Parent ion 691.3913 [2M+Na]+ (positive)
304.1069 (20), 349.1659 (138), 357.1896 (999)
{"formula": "C17H26N4O3", "instrument": "Bruker timsTOF Pro 2", "collision_energy": "40 eV", "ccs": "265.0"}
